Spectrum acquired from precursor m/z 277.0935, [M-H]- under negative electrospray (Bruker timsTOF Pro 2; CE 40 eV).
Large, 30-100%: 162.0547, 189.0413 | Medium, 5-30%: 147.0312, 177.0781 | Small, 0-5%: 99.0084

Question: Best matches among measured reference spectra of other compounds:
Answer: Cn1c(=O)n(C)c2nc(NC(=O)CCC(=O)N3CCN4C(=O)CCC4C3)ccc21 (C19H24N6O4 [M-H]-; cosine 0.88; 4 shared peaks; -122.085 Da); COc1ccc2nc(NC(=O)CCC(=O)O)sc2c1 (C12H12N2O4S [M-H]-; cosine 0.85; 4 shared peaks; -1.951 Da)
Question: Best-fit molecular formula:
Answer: C12H14N4O4
Question: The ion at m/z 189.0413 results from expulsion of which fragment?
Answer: C4H8O2
Question: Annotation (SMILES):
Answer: Cn1c(=O)n(C)c2nc(NC(=O)CCC(=O)O)ccc21
